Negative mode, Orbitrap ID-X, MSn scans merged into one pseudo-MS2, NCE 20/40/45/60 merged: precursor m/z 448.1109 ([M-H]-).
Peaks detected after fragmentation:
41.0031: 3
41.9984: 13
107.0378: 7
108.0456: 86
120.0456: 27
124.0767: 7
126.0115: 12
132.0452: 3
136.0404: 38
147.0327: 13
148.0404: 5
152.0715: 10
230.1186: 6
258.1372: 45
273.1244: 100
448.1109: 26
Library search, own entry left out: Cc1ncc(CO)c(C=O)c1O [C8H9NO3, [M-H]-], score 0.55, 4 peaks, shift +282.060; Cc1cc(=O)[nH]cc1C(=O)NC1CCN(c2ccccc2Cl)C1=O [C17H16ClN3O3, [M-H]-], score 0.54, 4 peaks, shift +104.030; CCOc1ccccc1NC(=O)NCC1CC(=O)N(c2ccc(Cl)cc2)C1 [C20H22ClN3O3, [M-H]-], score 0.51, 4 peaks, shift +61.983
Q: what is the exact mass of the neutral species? 449.1176
Chemical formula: C21H24ClN3O4S
Structural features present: amide; lactam; aniline nitrogen; sulfonamide; benzene ring; aryl chloride
Assigned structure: c1cc(C)c(S(=O)(=O)Nc2ccc(Cl)cc2)cc1NC(=O)C1CC(=O)NC(CC)C1
